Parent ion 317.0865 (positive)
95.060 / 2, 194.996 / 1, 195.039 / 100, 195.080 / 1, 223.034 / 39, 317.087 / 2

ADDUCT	[M+H]+
FORMULA	C15H13FN4OS
SMILES	CN(CC(=O)Nc1cccnc1)c1nc2c(F)cccc2s1
INSTRUMENT	Orbitrap ID-X
COLLISION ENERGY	NCE 30
